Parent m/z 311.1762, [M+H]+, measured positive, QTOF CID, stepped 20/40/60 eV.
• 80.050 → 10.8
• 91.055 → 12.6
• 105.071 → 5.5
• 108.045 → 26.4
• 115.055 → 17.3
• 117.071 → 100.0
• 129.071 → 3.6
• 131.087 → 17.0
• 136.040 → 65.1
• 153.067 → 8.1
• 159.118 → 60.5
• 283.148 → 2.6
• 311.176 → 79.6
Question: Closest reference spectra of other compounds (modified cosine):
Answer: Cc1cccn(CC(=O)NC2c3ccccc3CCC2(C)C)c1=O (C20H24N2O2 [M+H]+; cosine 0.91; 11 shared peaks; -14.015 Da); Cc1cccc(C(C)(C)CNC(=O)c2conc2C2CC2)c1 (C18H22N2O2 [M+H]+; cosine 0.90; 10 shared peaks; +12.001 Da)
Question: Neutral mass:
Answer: 310.1681
Question: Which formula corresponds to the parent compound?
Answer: C19H22N2O2
Question: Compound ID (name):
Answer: 5-cyclopropyl-N-({6,7,8,9-tetrahydro-5H-benzo[7]annulen-7-yl}methyl)-1,3-oxazole-4-carboxamide
Question: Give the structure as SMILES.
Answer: O=C(NCC1CCc2ccccc2CC1)c1ncoc1C1CC1
